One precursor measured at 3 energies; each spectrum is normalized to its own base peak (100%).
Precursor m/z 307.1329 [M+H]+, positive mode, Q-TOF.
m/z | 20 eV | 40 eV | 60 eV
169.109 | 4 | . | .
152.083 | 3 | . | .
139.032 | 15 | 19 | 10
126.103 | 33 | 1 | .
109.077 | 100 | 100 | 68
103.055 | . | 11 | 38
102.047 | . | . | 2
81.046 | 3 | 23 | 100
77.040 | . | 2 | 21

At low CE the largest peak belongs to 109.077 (C6H9N2+); by high CE, 81.046 (C4H5N2+) is largest.
Q: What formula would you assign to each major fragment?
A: 139.032 C8H8Cl+, 126.103 C6H12N3+, 109.077 C6H9N2+, 103.055 C8H7+, 81.046 C4H5N2+, 77.040 C6H5+
Q: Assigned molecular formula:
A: C15H19ClN4O
Q: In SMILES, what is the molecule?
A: CCn1ccc(CNC(=O)NC(C)c2ccc(Cl)cc2)n1
